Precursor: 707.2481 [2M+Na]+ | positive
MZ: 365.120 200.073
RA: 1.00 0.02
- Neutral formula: C18H16F2N4O
- Formula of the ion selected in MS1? C36H32F4N8NaO2+
- MS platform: Bruker timsTOF Pro 2
- Which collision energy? stepped 20/40/60 eV
- CCS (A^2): 273.0
